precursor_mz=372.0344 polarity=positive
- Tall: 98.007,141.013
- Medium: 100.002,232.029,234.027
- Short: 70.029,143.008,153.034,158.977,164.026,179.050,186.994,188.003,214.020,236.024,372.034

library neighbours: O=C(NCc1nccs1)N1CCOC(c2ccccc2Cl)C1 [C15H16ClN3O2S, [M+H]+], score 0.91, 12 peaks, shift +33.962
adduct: [M+H]+
formula: C15H15Cl2N3O2S
fragments: 232.029 C10H12Cl2NO+, 141.013 C5H5N2OS+, 98.007 C4H4NS+, 70.029 C3H4NO+
groups: urea; benzene ring; morpholine; thiazole; aryl chloride
smiles: O=C(NCc1nccs1)N1CCOC(c2ccc(Cl)c(Cl)c2)C1
instrument: Bruker timsTOF Pro 2
collision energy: 20/40/60 eV combined
ccs: 178.6
